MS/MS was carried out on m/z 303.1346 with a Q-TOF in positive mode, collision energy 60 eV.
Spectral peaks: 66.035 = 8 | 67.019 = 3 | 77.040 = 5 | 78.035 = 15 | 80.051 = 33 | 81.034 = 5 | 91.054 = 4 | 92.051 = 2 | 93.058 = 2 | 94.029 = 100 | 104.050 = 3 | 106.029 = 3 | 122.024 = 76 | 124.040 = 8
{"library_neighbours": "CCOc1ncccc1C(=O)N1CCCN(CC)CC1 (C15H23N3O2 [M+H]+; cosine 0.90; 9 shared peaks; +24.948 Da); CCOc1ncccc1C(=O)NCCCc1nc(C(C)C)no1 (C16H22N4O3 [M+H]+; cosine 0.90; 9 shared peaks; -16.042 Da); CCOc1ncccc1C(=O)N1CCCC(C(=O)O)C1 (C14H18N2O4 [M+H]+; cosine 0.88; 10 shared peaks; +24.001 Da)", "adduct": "[M+H]+", "formula": "C16H18N2O4", "fragments": "124.040 C6H6NO2+; 122.024 C6H4NO2+; 106.029 C6H4NO+; 94.029 C5H4NO+; 80.051 C5H6N+; 78.035 C5H4N+; 77.040 C6H5+; 66.035 C4H4N+", "smiles": "CCOc1cccc(COC(=O)c2cccnc2OCC)n1"}
